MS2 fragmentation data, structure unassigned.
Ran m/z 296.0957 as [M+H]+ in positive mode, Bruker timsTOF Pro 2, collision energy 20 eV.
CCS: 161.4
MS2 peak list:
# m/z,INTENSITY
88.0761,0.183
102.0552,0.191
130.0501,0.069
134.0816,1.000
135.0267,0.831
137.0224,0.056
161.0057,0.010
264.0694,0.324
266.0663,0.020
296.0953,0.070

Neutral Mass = 295.0878
Precursor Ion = C14H18NO4S+
Fragments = 264.0694 C13H14NO3S+, 135.0267 C8H7S+, 134.0816 C5H12NO3+, 102.0552 C4H8NO2+, 88.0761 C4H10NO+
Neutral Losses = CH4O (methanol) to 264.0694
Formula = C14H17NO4S
Rdbe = 7
Groups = carboxylic acid, amide, methoxy, thioether, benzene ring
Name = 2-[1-(2,3-dihydro-1-benzothiophen-3-yl)-N-(2-methoxyethyl)formamido]acetic acid
Smiles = c1ccc2c(c1)SCC2C(=O)N(CCOC)CC(=O)O
